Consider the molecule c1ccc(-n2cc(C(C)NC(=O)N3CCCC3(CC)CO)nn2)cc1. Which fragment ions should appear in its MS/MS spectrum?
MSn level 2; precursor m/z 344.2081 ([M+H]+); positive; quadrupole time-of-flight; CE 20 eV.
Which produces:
104.050/5 = C7H6N+
112.113/6 = C7H14N+
113.097/5 = C7H13O+
130.123/90 = C7H16NO+
138.092/2 = C8H12NO+
144.082/100
155.119/5 = C8H15N2O+
156.103/18 = C8H14NO2+
172.088/12 = C10H10N3+
173.129/13 = C8H17N2O2+
189.115/22 = C10H13N4+
215.094/26 = C11H11N4O+
326.199/7 = C18H24N5O+
344.209/32 = C18H26N5O2+
Ion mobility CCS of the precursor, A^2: 185.9
